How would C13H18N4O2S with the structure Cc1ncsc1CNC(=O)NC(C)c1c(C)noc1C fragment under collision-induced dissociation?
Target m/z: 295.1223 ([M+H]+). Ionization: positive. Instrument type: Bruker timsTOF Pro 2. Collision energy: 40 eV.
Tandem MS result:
155.028 999 = C6H7N2OS+, 82.066 189 = C5H8N+, 112.022 188 = C5H6NS+, 113.030 136 = C5H7NS+, 124.076 123 = C7H10NO+, 100.022 118 = C4H6NS+, 157.024 53, 167.082 41 = C8H11N2O2+, 86.006 28 = C3H4NS+, 172.054 27 = C6H10N3OS+
CCS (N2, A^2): 162.3
